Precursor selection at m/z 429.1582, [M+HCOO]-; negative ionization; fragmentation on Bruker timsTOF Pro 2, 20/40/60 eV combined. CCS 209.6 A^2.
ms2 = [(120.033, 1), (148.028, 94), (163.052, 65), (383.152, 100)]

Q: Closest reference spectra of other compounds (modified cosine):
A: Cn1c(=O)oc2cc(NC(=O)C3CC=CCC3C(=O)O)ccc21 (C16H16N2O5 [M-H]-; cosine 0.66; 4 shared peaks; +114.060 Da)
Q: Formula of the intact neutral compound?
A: C20H21FN4O3
Q: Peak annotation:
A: 383.152 C20H20FN4O3-; 163.052 C8H7N2O2-; 148.028 C7H4N2O2-
Q: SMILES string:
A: Cn1c(=O)oc2cc(NC(=O)NCC3CCN(c4ccc(F)cc4)C3)ccc21
